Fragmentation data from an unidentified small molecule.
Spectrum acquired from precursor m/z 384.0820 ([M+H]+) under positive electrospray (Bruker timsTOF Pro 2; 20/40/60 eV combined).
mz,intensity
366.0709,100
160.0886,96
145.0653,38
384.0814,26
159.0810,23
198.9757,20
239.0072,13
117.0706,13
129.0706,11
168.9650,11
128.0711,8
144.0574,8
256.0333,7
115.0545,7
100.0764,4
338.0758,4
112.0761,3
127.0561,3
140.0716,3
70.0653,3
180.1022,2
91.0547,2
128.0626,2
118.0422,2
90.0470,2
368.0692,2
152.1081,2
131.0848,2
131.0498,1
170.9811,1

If [M+H]+ is correct, the neutral compound is 384.0820 - 1.0073 = 383.0747 Da.
Elemental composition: C17H22BrNO4, +3.9 ppm, RDBE 7.
Reading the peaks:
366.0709 C17H21BrNO3+, loss of water (H2O)
239.0072 C11H12BrO+, loss of C6H11NO3
198.9757 C8H8BrO+, loss of C9H15NO3
168.9650 C7H6Br+, loss of C10H17NO4
160.0886 C11H12O+, loss of C6H11BrNO3
159.0810 C11H11O+, loss of C6H12BrNO3
145.0653 C10H9O+, loss of C7H14BrNO3
129.0706 C10H9+, loss of C7H14BrNO4
117.0706 C9H9+, loss of C8H14BrNO4
Matched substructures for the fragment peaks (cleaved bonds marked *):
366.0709 *C(=O)CC(C)CC(=O)N1CCCC1c1cc(Br)ccc1OC
239.0072 *CCCC(*)c1cc(Br)ccc1OC
198.9757 *C(*)c1cc(Br)ccc1OC
The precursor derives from 5-[2-(5-bromo-2-methoxyphenyl)pyrrolidin-1-yl]-3-methyl-5-oxopentanoic acid (C17H22BrNO4), SMILES COc1ccc(Br)cc1C1CCCN1C(=O)CC(C)CC(=O)O.
